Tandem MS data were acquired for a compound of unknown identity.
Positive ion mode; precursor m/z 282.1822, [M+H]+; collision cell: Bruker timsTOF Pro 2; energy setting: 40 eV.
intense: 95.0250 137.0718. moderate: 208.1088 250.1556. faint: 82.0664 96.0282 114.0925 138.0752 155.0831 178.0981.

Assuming [M+H]+, subtracting the adduct gives 282.1822 - 1.0073 = 281.1749 Da for the neutral.
Entry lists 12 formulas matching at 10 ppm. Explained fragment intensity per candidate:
C12H28NO4P -2.4 ppm, 99%
C13H28ClNO3 -3.0 ppm, 93%
C14H23N3O3 +3.5 ppm, 97%
C12H20FN7 -5.3 ppm, 90%
Equal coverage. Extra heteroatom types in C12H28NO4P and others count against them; C14H23N3O3 stands (+3.5 ppm, RDBE 5).
Fragment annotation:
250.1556 C13H20N3O2+, loss of methanol (CH4O)
208.1088 C10H14N3O2+, loss of C4H10O
137.0718 C7H9N2O+, loss of C7H15NO2
114.0925 C6H12NO+, loss of C8H12N2O2
95.0250 C4H3N2O+, loss of C10H21NO2
Assign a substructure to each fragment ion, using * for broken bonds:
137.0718 *C(=O)c1cn(C(C)C)cn1
95.0250 *C(=O)c1cn(*)cn1
The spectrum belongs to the C14H23N3O3 compound N1(C(=O)c2cn(C(C)C)cn2)CC(OC)CC1COC.
Isomers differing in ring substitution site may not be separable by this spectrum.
